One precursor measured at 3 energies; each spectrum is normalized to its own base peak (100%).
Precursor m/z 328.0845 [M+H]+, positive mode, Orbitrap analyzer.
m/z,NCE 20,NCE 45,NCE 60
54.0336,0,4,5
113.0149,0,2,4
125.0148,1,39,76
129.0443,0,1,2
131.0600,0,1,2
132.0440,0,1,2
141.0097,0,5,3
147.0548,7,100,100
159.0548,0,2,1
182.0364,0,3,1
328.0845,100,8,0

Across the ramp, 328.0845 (C17H15ClN3O2+) is the base peak at the low end and 147.0548 (C8H7N2O+) at the high end.
FRAGMENTS	147.0548 C8H7N2O+, 125.0148 C7H6Cl+
FORMULA	C17H14ClN3O2
SMILES	O=C(Cn1cnc2ccccc2c1=O)NCc1ccc(Cl)cc1
